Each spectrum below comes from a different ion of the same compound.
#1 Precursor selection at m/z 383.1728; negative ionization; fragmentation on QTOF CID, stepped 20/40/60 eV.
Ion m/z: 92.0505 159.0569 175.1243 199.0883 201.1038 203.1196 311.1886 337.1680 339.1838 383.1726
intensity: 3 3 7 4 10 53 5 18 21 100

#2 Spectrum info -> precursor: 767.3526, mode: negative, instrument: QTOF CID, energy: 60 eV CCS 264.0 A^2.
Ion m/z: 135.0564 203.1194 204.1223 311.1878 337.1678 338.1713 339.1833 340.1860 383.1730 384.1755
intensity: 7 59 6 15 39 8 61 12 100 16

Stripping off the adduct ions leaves 384.1801 from 383.1728 as [M-H]-; 384.1799 from 767.3526 as [2M-H]-.
Top-ranked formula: C20H24N4O4
Main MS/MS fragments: from the [M-H]- precursor, 339.1838 C19H23N4O2-, 337.1680 C19H21N4O2-, 203.1196 C12H15N2O-, 201.1038 C12H13N2O-, 175.1243 C11H15N2-
Structure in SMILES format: Cn1cc(CCC(=O)Nc2cccc(C(=O)N3CCCCC3C(=O)O)c2)cn1
